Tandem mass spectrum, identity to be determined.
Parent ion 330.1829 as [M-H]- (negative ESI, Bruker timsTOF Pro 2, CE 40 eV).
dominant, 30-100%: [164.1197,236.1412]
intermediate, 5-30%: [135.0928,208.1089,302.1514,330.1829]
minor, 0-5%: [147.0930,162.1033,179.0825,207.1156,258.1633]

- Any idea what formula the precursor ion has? C18H24N3O3-
- For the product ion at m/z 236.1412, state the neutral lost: C6H6O
- Chemical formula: C18H25N3O3
- Structure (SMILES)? CCOC(=O)c1[nH]c(C2CCN(C(=O)C3CC=CC3)CC2)nc1C
- What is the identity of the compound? ethyl 2-[1-(cyclopent-3-ene-1-carbonyl)piperidin-4-yl]-4-methyl-1H-imidazole-5-carboxylate
